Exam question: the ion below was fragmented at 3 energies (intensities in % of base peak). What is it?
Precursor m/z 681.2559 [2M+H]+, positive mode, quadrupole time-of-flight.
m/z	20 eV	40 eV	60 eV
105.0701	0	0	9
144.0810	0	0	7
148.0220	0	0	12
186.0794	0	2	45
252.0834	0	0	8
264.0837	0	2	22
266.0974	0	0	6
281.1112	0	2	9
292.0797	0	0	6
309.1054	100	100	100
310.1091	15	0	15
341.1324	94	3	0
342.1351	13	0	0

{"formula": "C19H20N2O2S", "smiles": "COCc1ccc(SCc2nnc(Cc3ccccc3C)o2)cc1"}
